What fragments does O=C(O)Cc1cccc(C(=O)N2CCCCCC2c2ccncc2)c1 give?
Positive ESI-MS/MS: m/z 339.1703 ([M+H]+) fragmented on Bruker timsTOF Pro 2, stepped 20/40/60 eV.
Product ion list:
339.1711 100 C20H23N2O3+
176.1314 15 C11H16N2+
175.1240 8 C11H15N2+
163.0403 49 C9H7O3+
135.0450 9 C8H7O2+
89.0391 6 C7H5+
80.0499 12 C5H6N+
79.0546 10 C6H7+
